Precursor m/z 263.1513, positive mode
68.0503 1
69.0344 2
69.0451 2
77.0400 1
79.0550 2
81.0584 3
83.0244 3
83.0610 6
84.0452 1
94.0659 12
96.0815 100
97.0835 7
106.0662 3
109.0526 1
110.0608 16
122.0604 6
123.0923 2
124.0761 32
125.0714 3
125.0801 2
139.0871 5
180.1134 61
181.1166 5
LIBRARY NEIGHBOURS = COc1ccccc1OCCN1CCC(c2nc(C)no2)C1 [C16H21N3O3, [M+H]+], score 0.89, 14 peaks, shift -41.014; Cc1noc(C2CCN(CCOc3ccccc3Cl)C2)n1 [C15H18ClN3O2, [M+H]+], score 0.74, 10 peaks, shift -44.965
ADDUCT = [M+H]+
FORMULA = C13H18N4O2
FRAGMENTS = 180.1134 C9H14N3O+; 139.0871 C7H11N2O+; 124.0761 C7H10NO+; 122.0604 C7H8NO+; 110.0608 C6H8NO+; 96.0815 C6H10N+; 94.0659 C6H8N+; 83.0610 C4H7N2+
SMILES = Cc1noc(C2CCN(C(C)c3ncc(C)o3)C2)n1
INSTRUMENT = Bruker timsTOF Pro 2
COLLISION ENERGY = 40 eV
